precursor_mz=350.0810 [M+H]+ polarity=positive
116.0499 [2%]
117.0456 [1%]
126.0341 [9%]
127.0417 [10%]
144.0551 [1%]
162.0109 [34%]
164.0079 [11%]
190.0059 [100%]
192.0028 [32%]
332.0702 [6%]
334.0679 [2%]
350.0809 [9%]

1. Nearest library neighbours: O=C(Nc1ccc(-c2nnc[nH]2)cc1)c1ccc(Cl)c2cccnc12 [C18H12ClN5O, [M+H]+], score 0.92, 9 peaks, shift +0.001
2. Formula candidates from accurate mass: C23H11NO3 (-0.5 ppm), C14H21FNO2PS2 (+0.5 ppm), C18H12ClN5O (+2.0 ppm), C11H16F5N3S2 (+9.0 ppm); 102 CHNOPSFCl formulas within 10 ppm
3. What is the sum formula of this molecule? C18H12ClN5O
4. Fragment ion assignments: 190.0059 C10H5ClNO+; 162.0109 C9H5ClN+; 127.0417 C9H5N+
5. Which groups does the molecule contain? amide, benzene ring, pyridine, aryl chloride
6. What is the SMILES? O=C(Nc1cccc(-c2nnc[nH]2)c1)c1ccc(Cl)c2cccnc12
7. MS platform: Bruker timsTOF Pro 2
8. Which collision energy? stepped 20/40/60 eV
9. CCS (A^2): 184.7
